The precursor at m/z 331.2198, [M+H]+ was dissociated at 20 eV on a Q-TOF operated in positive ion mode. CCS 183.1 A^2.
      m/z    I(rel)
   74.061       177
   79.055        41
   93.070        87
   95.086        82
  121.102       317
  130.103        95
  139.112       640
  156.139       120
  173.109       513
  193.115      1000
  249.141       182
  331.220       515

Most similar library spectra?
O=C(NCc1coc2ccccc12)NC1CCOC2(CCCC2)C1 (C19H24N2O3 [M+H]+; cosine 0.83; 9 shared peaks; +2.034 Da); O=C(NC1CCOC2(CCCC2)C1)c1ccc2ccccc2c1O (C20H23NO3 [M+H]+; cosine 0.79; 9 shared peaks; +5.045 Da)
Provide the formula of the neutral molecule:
C17H28F2N2O2
Formula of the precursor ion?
C17H29F2N2O2+
The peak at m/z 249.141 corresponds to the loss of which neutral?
C6H10
Degrees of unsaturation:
4
Structure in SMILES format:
O=C(NCC1CCC(F)(F)CC1)NC1CCOC2(CCCC2)C1
